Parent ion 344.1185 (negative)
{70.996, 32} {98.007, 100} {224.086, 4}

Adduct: [M-H]-
Candidate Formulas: C16H19N5O2S (-0.5 ppm), C8H21ClFN9OS (-1.3 ppm), C17H25Cl2NO2 (-1.3 ppm); 64 CHNOPSFCl formulas within 10 ppm
Formula: C16H19N5O2S
Fragments: 224.086 C10H14N3OS-; 98.007 C4H4NS-
Rdbe: 10
Groups: amide, urea, pyridine, piperidine, thiazole
Smiles: Cc1ncsc1C(=O)NC1CCN(C(=O)Nc2ccncc2)CC1
Instrument: Bruker timsTOF Pro 2
Collision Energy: 40 eV
Ccs: 179.8
